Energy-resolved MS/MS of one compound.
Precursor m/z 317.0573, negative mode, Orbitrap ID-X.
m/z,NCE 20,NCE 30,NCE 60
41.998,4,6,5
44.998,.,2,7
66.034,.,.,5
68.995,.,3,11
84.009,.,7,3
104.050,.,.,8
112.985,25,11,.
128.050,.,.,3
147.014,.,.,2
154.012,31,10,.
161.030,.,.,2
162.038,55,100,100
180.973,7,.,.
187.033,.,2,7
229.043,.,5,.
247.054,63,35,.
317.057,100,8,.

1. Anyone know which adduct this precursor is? [M-H]-
2. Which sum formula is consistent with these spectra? C13H13F3N2O2S
3. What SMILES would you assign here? Cc1ccc(-c2c[nH]cc2C(=O)NCC(O)C(F)(F)F)s1
